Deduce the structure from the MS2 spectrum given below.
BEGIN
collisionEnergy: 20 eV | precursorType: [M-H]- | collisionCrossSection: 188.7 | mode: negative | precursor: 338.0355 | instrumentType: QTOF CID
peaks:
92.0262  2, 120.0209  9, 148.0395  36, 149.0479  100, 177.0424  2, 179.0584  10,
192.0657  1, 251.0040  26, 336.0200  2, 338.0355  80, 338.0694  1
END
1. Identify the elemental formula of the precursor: C16H14Cl2NO3-
2. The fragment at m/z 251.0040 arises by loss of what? C3H5NO2
3. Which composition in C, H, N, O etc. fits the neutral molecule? C16H15Cl2NO3
4. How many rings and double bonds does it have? 9
5. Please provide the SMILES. c1(Cl)ccc(COc2ccc(C(=O)NCCO)cc2)cc1Cl
